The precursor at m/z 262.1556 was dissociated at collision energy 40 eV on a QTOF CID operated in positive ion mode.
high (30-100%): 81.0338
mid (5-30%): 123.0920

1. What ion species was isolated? [M+H]+
2. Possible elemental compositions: C7H19N9S (-0.3 ppm), C14H19N3O2 (+2.3 ppm), C12H24NO3P (-4.0 ppm), C9H20ClN7 (+5.6 ppm), C7H16FN9O (+8.2 ppm); 8 CHNOPSFCl formulas within 10 ppm
3. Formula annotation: C14H19N3O2
4. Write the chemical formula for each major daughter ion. 123.0920 C7H11N2+, 81.0338 C5H5O+
5. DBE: 7
6. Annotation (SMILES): Cc1cc(C)n(C(C)C(=O)N(C)Cc2ccco2)n1
